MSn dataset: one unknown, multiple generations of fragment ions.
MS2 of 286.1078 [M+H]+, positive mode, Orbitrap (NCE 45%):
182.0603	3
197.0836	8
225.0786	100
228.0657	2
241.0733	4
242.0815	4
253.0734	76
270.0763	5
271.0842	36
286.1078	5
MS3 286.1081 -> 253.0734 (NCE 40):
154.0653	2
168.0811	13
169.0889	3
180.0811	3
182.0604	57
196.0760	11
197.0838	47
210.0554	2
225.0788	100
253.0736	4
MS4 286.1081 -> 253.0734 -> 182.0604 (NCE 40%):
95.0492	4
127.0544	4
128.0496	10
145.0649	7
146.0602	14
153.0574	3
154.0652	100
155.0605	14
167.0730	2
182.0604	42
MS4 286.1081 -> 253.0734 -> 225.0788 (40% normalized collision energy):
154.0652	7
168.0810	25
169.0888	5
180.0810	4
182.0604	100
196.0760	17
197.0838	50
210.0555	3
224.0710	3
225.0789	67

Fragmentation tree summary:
C16H16NO4+ -(CH5O)-> C15H11NO3+ -(CO)-> C14H11NO2+
{"formula": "C16H15NO4", "smiles": "COc1cc2c(c(OC)c1O)c(=O)c1ccccc1n2C"}
